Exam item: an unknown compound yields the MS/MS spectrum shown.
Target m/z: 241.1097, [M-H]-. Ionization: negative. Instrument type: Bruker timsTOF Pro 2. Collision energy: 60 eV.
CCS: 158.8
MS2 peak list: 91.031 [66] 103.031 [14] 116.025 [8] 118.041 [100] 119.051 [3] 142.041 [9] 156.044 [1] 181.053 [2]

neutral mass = 242.1168
precursor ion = C13H13N4O-
fragments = 142.041 C8H4N3-; 118.041 C6H4N3-; 116.025 C6H2N3-; 103.031 C6H3N2-; 91.031 C5H3N2-
formula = C13H14N4O
rdbe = 9
groups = lactam; aniline nitrogen; nitrile; pyridine
smiles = N#Cc1ccc(NC2CC(=O)N(C3CC3)C2)cn1
name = 5-[(1-cyclopropyl-5-oxopyrrolidin-3-yl)amino]pyridine-2-carbonitrile
